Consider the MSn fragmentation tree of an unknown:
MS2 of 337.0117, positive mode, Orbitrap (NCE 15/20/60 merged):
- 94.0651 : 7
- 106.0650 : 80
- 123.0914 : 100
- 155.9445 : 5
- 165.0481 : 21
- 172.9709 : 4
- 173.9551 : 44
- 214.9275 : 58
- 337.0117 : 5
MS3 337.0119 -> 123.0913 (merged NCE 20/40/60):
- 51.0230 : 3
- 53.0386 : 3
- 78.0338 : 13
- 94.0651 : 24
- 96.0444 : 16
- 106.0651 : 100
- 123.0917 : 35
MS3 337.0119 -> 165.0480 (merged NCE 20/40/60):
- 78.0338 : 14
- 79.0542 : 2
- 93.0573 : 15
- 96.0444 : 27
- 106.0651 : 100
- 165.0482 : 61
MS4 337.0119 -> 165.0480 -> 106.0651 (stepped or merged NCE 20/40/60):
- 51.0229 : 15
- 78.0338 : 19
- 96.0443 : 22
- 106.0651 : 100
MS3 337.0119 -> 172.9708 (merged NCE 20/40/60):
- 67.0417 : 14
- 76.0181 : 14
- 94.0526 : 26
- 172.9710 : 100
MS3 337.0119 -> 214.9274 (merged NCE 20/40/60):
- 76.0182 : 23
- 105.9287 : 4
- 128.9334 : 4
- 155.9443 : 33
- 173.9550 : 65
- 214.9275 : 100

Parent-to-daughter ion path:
C13H14BrN4S+ -(C5H5BrN2)-> C8H9N2S+ -(CHNS)-> C7H8N+
C13H14BrN4S+ -(C8H8N2S)-> C5H6BrN2+
C13H14BrN4S+ -(C7H10N2)-> C6H4BrN2S+
- Selected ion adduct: [M+H]+
- Chemical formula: C13H13BrN4S
- Report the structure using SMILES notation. SC(=NCCc1ccccn1)Nc1ccc(Br)cn1
